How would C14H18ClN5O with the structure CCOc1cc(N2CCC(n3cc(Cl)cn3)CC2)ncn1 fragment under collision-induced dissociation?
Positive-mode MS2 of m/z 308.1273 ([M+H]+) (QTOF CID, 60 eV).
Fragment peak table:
| m/z | rel. int. |
|---|---|
| 124.051 | 999 |
| 84.081 | 172 |
| 79.029 | 166 |
| 178.098 | 91 |
| 68.013 | 62 |
| 134.060 | 61 |
| 150.067 | 60 |
| 95.025 | 54 |
| 97.040 | 38 |
| 106.029 | 36 |
| 106.065 | 32 |
| 82.065 | 32 |
| 115.006 | 23 |
